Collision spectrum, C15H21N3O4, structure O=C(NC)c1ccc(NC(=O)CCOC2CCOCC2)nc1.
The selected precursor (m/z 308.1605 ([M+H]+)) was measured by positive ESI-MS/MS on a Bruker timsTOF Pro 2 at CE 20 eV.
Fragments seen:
Dominant (30-100%): 152.083 [C7H10N3O+] 206.093 [C10H12N3O2+] 224.103 [C10H14N3O3+] 308.161 [C15H22N3O4+]
Intermediate (5-30%): 164.083 [C8H10N3O+]
Collision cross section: 174.6
